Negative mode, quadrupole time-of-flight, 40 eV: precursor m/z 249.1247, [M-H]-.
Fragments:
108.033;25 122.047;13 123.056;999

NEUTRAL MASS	250.1317
CANDIDATE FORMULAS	C13H18N2O3 (+0.9 ppm), C10H19FN2O4 (-3.6 ppm), C8H19ClN6O (+4.4 ppm), C7H19N6O2P (+5.1 ppm), C11H15FN6 (-9.0 ppm); 10 CHNOPSFCl formulas within 10 ppm
FORMULA	C13H18N2O3
GROUPS	amide; pyridine
SMILES	Cc1ccc(NC(=O)C2CCCOC2C)c(O)n1
